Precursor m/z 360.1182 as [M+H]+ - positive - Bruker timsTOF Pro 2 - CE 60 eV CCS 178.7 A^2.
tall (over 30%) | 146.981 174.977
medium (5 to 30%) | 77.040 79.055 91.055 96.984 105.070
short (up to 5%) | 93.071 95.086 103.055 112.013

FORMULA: C17H20ClF2NO3
SMILES: CCOC1CC(NC(=O)c2cc(F)c(Cl)cc2F)C12CCOCC2
